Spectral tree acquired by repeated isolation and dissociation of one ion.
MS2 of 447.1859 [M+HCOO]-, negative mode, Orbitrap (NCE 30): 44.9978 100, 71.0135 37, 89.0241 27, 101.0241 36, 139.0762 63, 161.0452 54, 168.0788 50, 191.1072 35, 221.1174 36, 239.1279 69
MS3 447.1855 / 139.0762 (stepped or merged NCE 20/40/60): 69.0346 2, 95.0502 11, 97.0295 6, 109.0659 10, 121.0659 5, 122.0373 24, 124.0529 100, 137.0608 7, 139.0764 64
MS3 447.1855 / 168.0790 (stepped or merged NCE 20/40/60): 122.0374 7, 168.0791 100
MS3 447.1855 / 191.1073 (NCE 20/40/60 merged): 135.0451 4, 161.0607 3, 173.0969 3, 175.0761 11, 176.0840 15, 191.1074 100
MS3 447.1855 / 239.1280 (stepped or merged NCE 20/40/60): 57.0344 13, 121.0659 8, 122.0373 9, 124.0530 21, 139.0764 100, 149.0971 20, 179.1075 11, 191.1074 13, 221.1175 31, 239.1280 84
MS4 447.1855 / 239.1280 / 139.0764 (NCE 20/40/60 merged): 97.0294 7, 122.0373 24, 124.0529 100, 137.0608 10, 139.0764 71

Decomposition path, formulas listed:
C20H31O11-, minus C12H20O9 gives C8H11O2-
C20H31O11-, minus C11H19O8 gives C9H12O3-
C20H31O11-, minus C8H16O9 gives C12H15O2-
C20H31O11-, minus C7H12O7 gives C13H19O4-, minus C5H8O2 gives C8H11O2-
1. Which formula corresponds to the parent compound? C19H30O9
2. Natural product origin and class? Terpenoids; Apocarotenoids
3. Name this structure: Spionoside B
4. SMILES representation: CC(C=CC1(O)C2(C)COC1(C)CC(=O)C2)OC1OC(CO)C(O)C(O)C1O
